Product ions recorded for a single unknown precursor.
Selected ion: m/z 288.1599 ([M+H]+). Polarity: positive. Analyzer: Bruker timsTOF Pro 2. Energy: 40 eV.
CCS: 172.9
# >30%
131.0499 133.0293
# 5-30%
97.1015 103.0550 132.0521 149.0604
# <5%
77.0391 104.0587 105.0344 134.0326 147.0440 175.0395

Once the [M+H]+ adduct is accounted for, M = 288.1599 - 1.0073 = 287.1526 Da.
Within 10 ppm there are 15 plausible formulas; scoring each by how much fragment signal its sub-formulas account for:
C10H21N7OS -0.7 ppm, 41%
C8H23FN5O3P +1.3 ppm, 52%
C17H21NO3 +1.7 ppm, 91%
C12H22ClN5O +4.7 ppm, 35%
C17H21NO3 was retained as the molecular formula: +1.7 ppm, RDBE 8, best fragment agreement.
Diagnostic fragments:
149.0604 C9H9O2+, loss of C8H13NO
133.0293 C8H5O2+, loss of C9H17NO
131.0499 C9H7O+, loss of C8H15NO2
103.0550 C8H7+, loss of C9H15NO3
97.1015 C7H13+, loss of C10H9NO3
Compound: O=C(CC1OC(=O)c2ccccc21)NC1CCCCCC1; Formula: C17H21NO3
Without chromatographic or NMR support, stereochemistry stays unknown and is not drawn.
